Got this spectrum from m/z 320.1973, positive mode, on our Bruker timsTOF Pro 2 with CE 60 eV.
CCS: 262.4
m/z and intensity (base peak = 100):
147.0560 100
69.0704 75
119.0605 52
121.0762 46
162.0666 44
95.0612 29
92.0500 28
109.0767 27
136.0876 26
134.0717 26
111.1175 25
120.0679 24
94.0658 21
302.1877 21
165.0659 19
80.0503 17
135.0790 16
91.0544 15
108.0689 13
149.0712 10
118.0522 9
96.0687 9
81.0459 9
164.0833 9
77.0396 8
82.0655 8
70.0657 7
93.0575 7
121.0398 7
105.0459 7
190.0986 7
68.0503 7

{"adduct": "[M+H]+", "neutral_mass": "319.1896", "precursor_ion": "C17H26N3O3+", "formula": "C17H25N3O3", "rdbe": "7", "groups": "carboxylic acid; amide; pyrazole", "name": "4-(2-cyclopentyl-2-methylpropanamido)-4H,5H,6H,7H-pyrazolo[1,5-a]pyridine-2-carboxylic acid", "smiles": "CC(C)(C(=O)NC1CCCn2nc(C(=O)O)cc21)C1CCCC1"}
